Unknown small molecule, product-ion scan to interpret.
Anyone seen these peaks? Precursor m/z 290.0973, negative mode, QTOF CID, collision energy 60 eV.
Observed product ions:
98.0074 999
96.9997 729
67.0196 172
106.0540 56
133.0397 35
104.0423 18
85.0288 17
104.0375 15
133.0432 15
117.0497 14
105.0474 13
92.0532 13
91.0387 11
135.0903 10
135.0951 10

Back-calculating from [M-H]-, 290.0973 + 1.0073 yields a neutral mass of 291.1046 Da.
Accurate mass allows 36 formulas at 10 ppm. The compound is C14H17N3O2S (+1.5 ppm, 8 rings plus double bonds).
The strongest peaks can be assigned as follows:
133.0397 C7H5N2O-, loss of C7H11NOS
106.0540 C6H6N2-, loss of C8H10NO2S
98.0074 C4H4NS-, loss of C10H12N2O2
96.9997 C4H3NS-, loss of C10H13N2O2
67.0196 C4H3O-, loss of C10H13N3OS
Proposed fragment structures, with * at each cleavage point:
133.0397 *C1CCOC1c1cnn(*)c1
106.0540 *C(*)c1cnn(CC)c1
98.0074 *Nc1ccsc1
96.9997 *Nc1ccsc1
Answer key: (2S,3S)-2-(1-ethyl-1H-pyrazol-4-yl)-N-(thiophen-3-yl)oxolane-3-carboxamide (C14H17N3O2S); SMILES C(=O)(Nc1ccsc1)C1CCOC1c1cnn(CC)c1
A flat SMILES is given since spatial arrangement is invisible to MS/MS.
